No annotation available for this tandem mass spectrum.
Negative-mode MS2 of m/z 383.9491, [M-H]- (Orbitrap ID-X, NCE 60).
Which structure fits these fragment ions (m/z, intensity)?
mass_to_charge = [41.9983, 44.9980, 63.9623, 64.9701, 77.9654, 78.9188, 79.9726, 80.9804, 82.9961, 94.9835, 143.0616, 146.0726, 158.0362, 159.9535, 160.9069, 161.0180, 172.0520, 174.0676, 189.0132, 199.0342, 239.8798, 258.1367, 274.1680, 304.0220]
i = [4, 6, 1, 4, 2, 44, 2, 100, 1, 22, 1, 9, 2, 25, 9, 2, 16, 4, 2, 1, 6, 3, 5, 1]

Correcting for [M-H]-, the parent compound comes out at 383.9491 + 1.0073 = 384.9564 Da.
The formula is C13H12BrN3O2S2 (+2.5 ppm, RDBE 9).
Peak-by-peak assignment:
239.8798 C4H3BrNO2S2-, loss of C9H8N2
160.9069 C4H2BrS-, loss of C9H9N3O2S
159.9535 C4H2NO2S2-, loss of C9H9BrN2
80.9804 C4HS-, loss of C9H10BrN3O2S
78.9188 Br-, loss of C13H11N3O2S2; bromide
64.9701 HO2S-, loss of C13H10BrN3S
Identity: 5-BROMO-N-(2-{1H-PYRROLO[2,3-B]PYRIDIN-3-YL}ETHYL)THIOPHENE-2-SULFONAMIDE, C13H12BrN3O2S2, structure O=S(=O)(NCCc1c[nH]c2ncccc12)c1ccc(Br)s1.
